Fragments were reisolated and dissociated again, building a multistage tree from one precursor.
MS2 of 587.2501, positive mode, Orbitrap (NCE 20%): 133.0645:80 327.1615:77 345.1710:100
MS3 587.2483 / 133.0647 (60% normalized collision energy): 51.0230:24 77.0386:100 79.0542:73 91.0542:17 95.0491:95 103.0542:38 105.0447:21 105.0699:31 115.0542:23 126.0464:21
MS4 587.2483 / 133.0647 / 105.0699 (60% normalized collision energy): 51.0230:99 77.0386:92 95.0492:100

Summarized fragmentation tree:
C31H39O11+, minus C22H30O10 gives C9H9O+, minus CO gives C8H9+
{"adduct": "[M+H]+", "formula": "C31H38O11", "class": "Prenol lipids / Diterpenoids", "smiles": "CC(=O)OC1C(=O)C2(C)C(O)CC3OCC3(OC(C)=O)C2C(OC(=O)c2ccccc2)C2(O)CC(O)C(C)=C1C2(C)C", "name": "Baccatin III", "main_family": "Taxaceae"}
